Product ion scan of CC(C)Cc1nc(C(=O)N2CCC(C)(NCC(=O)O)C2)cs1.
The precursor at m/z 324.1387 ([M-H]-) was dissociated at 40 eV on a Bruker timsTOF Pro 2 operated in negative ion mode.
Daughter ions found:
278.1334(6.7) <C14H20N3OS->;197.0765(100.0) <C9H13N2OS->;181.0811(14.3) <C9H13N2S->;140.0538(10.5) <C7H10NS->;108.0470(6.1) <C6H6NO->
